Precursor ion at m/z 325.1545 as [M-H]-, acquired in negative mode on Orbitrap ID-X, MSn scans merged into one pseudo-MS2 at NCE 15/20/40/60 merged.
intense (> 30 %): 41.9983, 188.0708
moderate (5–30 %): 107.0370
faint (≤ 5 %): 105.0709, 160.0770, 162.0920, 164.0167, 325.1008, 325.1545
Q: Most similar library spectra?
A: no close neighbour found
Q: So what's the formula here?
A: C19H22N2O3
Q: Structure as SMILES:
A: C1c2ccccc2CC1(O)CNC(=O)Nc1ccc(OCC)cc1
